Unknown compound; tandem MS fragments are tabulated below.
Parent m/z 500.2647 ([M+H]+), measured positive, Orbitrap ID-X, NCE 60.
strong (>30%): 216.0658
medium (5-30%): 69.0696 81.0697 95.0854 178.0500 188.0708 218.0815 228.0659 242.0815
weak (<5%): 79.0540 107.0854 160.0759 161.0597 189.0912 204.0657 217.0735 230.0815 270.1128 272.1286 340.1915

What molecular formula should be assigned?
C28H37NO7
Molecular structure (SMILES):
c1c(O)c(CC=C(C)CCC=C(C)CCC=C(C)C)c(O)c2c1C(=O)N(C(CCC(=O)O)C(=O)O)C2
